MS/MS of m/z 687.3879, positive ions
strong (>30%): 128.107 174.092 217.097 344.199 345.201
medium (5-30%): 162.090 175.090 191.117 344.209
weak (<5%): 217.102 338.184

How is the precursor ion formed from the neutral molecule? [2M+H]+. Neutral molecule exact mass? 343.1896. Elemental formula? C19H25N3O3. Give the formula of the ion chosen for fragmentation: C38H51N6O6+. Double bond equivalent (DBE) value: 9. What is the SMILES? COc1cccc2[nH]cc(CCNC(=O)NC3CC4OCCCC34)c12. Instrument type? Bruker timsTOF Pro 2. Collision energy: 40 eV. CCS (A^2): 255.5.
